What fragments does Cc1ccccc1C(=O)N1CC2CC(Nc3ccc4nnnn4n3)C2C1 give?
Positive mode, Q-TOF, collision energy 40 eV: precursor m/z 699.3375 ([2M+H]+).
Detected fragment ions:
above 30% of base peak:
350.1730 [C18H20N7O+], 119.0499 [C8H7O+]
5-30%:
294.1604, 229.1347 [C14H17N2O+]
